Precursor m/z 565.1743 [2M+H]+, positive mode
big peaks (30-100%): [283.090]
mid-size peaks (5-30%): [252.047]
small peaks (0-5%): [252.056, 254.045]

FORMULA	C16H14N2OS
FRAGMENTS	283.090 C16H15N2OS+, 252.047 C15H10NOS+
SMILES	CNC(=O)c1cccc(CSc2cccc(C#N)c2)c1
INSTRUMENT	Bruker timsTOF Pro 2
COLLISION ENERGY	20 eV
CCS	216.6
